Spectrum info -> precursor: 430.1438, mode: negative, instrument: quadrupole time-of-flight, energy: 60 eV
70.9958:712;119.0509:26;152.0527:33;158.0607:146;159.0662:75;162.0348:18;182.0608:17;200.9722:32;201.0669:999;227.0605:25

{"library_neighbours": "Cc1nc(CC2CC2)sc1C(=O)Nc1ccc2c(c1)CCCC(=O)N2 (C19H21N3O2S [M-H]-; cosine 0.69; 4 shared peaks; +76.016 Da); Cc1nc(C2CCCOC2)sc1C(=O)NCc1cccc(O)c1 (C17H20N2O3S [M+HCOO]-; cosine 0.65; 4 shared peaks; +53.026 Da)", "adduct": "[M+HCOO]-", "formula": "C20H23N3O3S", "groups": "amide; benzene ring; thiazole", "smiles": "Cc1nc(C2CCCOC2)sc1C(=O)N1Cc2ccccc2CC1C(N)=O", "name": "(3S)-2-[4-methyl-2-(oxan-3-yl)-1,3-thiazole-5-carbonyl]-1,2,3,4-tetrahydroisoquinoline-3-carboxamide"}
